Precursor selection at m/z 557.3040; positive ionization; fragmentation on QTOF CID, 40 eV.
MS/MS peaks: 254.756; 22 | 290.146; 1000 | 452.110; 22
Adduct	[2M+Na]+
Formula	C13H21N3O3
Precursor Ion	C26H42N6NaO6+
